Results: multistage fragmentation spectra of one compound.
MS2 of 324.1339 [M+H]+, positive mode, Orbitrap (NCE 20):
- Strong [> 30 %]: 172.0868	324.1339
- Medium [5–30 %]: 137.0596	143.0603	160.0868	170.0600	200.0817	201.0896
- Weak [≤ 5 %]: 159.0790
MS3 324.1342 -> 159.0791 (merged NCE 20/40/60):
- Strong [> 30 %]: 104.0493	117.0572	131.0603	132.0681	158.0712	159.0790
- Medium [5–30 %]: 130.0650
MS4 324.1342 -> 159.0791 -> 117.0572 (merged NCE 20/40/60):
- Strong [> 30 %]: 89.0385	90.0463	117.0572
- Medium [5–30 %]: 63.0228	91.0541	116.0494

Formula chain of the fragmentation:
C18H18N3O3+ -(C9H9O3)-> C9H9N3+ -(CH2N2)-> C8H7N+
Which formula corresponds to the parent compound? C18H17N3O3
Name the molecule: N'-[(E)-1H-indol-3-ylmethylidene]-2-(2-methoxyphenoxy)acetohydrazide
Connectivity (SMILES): COc1ccccc1OCC(=O)NN=Cc1c[nH]c2ccccc12
